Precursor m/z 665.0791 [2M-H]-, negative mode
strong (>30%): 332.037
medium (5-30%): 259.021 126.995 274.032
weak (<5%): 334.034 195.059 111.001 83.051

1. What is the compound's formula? C13H16ClNO5S
2. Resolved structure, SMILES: S(=O)(=O)(NCC(=O)O)c1cc(Cl)ccc1OCC1CCC1
3. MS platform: Bruker timsTOF Pro 2
4. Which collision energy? stepped 20/40/60 eV
5. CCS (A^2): 235.2
